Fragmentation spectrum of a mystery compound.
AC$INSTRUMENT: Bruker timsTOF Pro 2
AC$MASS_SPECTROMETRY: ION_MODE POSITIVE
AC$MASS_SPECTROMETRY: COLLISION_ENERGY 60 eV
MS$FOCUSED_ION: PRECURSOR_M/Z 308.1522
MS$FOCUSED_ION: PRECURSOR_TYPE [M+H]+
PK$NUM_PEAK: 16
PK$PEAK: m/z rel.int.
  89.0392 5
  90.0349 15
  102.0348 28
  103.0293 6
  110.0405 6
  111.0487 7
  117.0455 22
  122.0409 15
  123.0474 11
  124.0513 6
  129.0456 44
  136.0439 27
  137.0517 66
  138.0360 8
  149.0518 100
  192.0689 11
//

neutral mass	307.1445
precursor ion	C14H19FN5O2+
fragments	192.0689 C8H7FN5+; 138.0360 C7H5FNO+; 123.0474 C7H6FN+; 122.0409 C7H5FN+; 111.0487 C6H6FN+
formula	C14H18FN5O2
rdbe	8
groups	amide, benzene ring, aryl fluoride
smiles	CCOCC(=O)Nc1ccc(-c2nnnn2C(C)C)c(F)c1
